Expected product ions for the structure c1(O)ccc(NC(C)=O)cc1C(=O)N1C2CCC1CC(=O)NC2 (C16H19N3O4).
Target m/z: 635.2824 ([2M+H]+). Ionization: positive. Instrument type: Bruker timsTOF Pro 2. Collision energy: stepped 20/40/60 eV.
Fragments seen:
99.0916	40	C5H11N2+
123.0930	21	C7H11N2+
141.1016	159	C7H13N2O+
178.0503	224	C9H8NO3+
276.1345	249	C14H18N3O3+
318.1454	999	C16H20N3O4+
